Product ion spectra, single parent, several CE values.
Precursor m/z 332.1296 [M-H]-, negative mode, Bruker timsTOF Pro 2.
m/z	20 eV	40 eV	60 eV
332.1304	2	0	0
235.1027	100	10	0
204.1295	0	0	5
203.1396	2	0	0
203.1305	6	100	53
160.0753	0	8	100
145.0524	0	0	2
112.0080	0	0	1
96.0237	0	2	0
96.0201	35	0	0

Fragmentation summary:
235.1027 C11H15N4S-; 203.1305 C11H15N4-; 96.0201 C3H2N3O-
Determine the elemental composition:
C14H19N7OS
Best-matching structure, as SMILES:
c1(C)nc2nc(SCc3nc(=O)[nH][nH]3)nn2c(C)c1CCCC
